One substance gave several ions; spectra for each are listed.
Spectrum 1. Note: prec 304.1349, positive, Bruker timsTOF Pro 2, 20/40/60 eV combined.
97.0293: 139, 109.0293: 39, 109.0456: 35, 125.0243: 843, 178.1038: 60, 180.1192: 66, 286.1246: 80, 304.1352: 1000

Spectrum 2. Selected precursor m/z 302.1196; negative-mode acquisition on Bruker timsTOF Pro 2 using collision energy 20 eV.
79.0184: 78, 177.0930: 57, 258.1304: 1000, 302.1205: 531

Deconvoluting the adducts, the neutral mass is 303.1276 from 304.1349 as [M+H]+; 303.1269 from 302.1196 as [M-H]-.
Formula	C17H18FNO3
Fragments	from the [M-H]- precursor, 258.1304 C16H17FNO-; 79.0184 C5H3O-
Smiles	O=C(O)c1ccoc1CN1CCC(Cc2ccc(F)cc2)C1
